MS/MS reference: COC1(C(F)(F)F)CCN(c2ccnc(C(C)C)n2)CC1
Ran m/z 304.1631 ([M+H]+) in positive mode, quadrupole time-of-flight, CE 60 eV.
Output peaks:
strong (>30%): 150.103 288.132 [C13H17F3N3O+]
medium (5-30%): 107.061 122.082 [C7H10N2+] 162.103 [C9H12N3+] 204.150 [C12H18N3+] 220.146 [C12H18N3O+] 256.107 [C12H13F3N3+]
